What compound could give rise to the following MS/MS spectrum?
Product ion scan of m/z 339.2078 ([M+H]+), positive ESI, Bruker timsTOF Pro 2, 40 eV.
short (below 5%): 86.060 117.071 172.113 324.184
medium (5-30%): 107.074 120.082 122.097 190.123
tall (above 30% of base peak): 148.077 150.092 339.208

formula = C21H26N2O2
smiles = CC(C)c1ccc(C(=O)N2CCC(c3ccccc3)C(CO)C2)cn1
